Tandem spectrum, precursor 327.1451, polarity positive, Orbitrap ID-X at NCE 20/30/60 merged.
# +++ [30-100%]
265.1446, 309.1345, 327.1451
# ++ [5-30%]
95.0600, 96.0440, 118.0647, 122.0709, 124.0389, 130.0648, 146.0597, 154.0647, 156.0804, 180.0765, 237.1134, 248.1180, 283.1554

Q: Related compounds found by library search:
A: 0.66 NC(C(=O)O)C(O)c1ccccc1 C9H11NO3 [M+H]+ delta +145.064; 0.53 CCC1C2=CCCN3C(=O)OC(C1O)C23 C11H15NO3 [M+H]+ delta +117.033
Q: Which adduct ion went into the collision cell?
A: [M+H]+
Q: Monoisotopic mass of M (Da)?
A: 326.1379
Q: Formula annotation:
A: C17H18N4O3
Q: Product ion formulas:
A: 309.1345 C17H17N4O2+, 265.1446 C16H17N4+, 180.0765 C8H10N3O2+, 156.0804 C11H10N+, 146.0597 C9H8NO+
Q: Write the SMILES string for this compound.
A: Cc1cc(C(=O)O)nc(N2CCCC(C(=O)c3ccccn3)C2)n1
